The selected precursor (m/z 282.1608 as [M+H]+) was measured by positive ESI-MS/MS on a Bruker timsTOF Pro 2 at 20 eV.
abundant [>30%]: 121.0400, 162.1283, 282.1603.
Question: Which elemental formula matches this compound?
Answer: C17H19N3O
Question: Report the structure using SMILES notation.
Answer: O=C(Nc1cccnc1)N1CCC(c2ccccc2)CC1
